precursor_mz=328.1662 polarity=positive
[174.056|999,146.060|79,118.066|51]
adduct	[M+H]+
candidate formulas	C11H21N9OS (-0.2 ppm), C12H27Cl2N5O (-1.0 ppm), C18H21N3O3 (+1.9 ppm), C15H28ClF2NS (-3.0 ppm), C15H22F5NO (-9.9 ppm); 36 CHNOPSFCl formulas within 10 ppm
formula	C18H21N3O3
fragments	174.056 C10H8NO2+; 146.060 C9H8NO+; 118.066 C8H8N+
smiles	NC(=O)C12CCCC1CN(C(=O)c1ccc3c(c1)CCC(=O)N3)C2
instrument	Bruker timsTOF Pro 2
collision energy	40 eV
ccs	180.5
